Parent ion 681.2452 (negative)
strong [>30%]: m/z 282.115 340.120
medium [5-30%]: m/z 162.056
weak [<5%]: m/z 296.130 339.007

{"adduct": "[2M-H]-", "formula": "C19H19NO5", "name": "2-(4-{2-[(2,3-dihydro-1-benzofuran-2-yl)formamido]ethyl}phenoxy)acetic acid", "smiles": "O=C(O)COc1ccc(CCNC(=O)C2Cc3ccccc3O2)cc1", "instrument": "Bruker timsTOF Pro 2", "collision_energy": "20/40/60 eV combined", "ccs": "244.6"}
